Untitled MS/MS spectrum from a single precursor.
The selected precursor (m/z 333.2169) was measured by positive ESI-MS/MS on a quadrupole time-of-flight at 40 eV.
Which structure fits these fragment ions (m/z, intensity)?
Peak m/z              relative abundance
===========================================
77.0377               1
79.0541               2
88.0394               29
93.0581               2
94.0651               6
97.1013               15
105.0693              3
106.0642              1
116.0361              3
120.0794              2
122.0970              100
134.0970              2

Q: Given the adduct [M+H]+, what is the neutral mass? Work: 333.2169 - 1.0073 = 332.2096 Da.
18 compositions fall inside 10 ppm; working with C19H28N2O3 (-1.1 ppm; RDBE 7).
The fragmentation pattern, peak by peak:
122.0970 C8H12N+, loss of C11H17NO3
116.0361 C4H6NO3+, loss of C15H23N
97.1013 C7H13+, loss of C12H16N2O3
94.0651 C6H8N+, loss of C13H21NO3
88.0394 C3H6NO2+, loss of C16H23NO
Assign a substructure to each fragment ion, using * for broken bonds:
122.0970 *Nc1ccccc1CC
116.0361 *OCC(=O)NCC(*)=O
97.1013 *C1CCCCC1C
94.0651 *Nc1ccccc1*
Result: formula C19H28N2O3, SMILES CCc1ccccc1NC(=O)CNC(=O)COC1CCCCC1C
